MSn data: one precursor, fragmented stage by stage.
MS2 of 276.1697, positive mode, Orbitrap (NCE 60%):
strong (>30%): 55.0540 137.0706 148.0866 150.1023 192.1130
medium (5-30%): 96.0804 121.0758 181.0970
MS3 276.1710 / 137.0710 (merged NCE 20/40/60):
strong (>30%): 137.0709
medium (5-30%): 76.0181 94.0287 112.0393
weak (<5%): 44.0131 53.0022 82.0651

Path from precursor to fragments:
C15H22N3O2+, minus C8H13NO gives C7H9N2O+
1. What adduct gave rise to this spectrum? [M+H]+
2. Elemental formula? C15H21N3O2
3. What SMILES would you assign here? CN(C(=O)CC1CC1)c1ccc(N2CCOCC2)nc1
